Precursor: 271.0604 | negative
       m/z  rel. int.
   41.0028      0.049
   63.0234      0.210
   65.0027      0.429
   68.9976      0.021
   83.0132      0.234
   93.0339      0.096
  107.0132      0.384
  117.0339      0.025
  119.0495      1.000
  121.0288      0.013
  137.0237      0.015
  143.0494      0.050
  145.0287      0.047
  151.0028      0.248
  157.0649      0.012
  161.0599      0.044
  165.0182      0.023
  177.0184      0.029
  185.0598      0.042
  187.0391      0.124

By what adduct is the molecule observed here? [M-H]-. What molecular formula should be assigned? C15H12O5. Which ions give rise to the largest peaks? 151.0028 C7H3O4-; 119.0495 C8H7O-; 107.0132 C6H3O2-; 93.0339 C6H5O-; 63.0234 C5H3-. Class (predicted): Linear 1,3-diarylpropanoids. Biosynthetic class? Shikimates and Phenylpropanoids / Flavonoids. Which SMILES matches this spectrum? O=C(C=Cc1ccc(O)cc1)c1c(O)cc(O)cc1O. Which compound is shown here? naringenin chalcone. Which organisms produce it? Streptomyces venezuelae, Salvia xalapensis, Salvia leucantha, Populus tristis and 9 more. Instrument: Orbitrap ID-X. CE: NCE 60%.
